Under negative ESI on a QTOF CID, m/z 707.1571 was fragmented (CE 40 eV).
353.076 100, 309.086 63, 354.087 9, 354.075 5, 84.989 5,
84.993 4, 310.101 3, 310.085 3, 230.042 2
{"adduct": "[2M-H]-", "formula": "C16H13F3N2O4", "smiles": "CN(Cc1ccc(OC(F)(F)F)cc1)C(=O)c1ccc(C(=O)O)nc1"}
